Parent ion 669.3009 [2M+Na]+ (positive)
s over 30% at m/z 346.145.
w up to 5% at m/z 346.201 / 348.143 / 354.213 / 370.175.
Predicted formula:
C17H25NO3S
Give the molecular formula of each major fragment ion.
346.145 C17H25NNaO3S+
Instrument:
Bruker timsTOF Pro 2
CE:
40 eV
Collision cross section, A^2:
265.3
